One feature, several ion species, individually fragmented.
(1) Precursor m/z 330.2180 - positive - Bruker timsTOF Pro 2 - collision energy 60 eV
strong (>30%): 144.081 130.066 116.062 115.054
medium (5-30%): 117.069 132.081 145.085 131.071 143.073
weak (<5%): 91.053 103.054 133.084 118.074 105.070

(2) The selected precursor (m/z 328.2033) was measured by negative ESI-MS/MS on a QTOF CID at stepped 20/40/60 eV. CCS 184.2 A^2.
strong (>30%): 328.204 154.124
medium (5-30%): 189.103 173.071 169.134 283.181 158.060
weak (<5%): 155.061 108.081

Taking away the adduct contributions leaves 329.2107 from 330.2180 as [M+H]+, 329.2106 from 328.2033 as [M-H]-.
formula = C19H27N3O2
fragments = from the [M-H]- precursor, 283.181 C18H23N2O-, 189.103 C11H13N2O-, 173.071 C10H9N2O-, 169.134 C9H17N2O-, 154.124 C9H16NO-
smiles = C(C(=O)NCC1CCCCC1)N1Cc2ccccc2CC1C(N)=O
